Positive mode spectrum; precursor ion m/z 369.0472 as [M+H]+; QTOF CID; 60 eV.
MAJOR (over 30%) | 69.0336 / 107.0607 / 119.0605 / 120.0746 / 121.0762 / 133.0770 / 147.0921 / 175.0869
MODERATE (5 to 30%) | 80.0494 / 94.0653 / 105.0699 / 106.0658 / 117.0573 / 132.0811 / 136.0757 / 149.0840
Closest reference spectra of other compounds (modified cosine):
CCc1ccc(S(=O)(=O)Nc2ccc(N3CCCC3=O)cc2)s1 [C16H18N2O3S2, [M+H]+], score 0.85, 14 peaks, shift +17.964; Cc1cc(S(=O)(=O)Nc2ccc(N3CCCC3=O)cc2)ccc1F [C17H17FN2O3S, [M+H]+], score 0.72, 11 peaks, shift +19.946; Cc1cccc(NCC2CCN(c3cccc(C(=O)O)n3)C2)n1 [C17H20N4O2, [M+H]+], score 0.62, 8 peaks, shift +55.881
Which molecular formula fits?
C16H14ClFN2O3S
Peak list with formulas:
175.0869 C10H11N2O+, 147.0921 C9H11N2+, 132.0811 C9H10N+, 121.0762 C7H9N2+, 119.0605 C7H7N2+, 107.0607 C6H7N2+, 94.0653 C6H8N+, 69.0336 C4H5O+
Inferred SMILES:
O=C1CCCN1c1ccc(NS(=O)(=O)c2ccc(F)c(Cl)c2)cc1
